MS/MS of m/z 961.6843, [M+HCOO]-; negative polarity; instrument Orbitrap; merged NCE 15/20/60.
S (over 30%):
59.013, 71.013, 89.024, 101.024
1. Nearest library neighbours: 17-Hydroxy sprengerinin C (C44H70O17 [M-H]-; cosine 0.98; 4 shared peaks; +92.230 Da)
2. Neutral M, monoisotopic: 916.6851
3. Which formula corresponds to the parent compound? C51H96O13
4. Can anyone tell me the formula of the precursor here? C52H97O15-
5. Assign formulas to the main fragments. 101.024 C4H5O3-; 89.024 C3H5O3-; 71.013 C3H3O2-; 59.013 C2H3O2-
6. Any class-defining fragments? 59.013 = acetate or sugar cross-ring ion
7. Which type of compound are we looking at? Prenol lipids / Polyterpenoids
8. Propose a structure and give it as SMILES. CC(C)=CCCC(C)(O)CCCC(C)(O)CCCC(C)(O)CCCC(C)(O)CCCC(C)(O)CCCC(C)(O)C(O)CCC(C)=CCCC(C)=CCOC1OC(CO)C(O)C(O)C1O
